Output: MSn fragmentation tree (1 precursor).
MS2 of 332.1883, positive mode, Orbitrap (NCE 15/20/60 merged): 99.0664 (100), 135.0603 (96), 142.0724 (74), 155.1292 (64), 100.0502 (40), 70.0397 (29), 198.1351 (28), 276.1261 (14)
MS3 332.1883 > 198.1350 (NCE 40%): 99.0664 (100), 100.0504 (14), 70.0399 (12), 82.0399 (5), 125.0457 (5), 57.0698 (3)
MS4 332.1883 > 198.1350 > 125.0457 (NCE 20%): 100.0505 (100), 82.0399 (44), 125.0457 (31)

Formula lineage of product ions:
C17H23FN5O+ -(C9H7F)-> C8H16N5O+ -(C4H11N)-> C4H5N4O+
{"adduct": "[M+H]+", "formula": "C17H22FN5O", "smiles": "C(=O)(NCc1ncnn1C(C)(C)C)NC1CCc2cc(F)ccc21"}
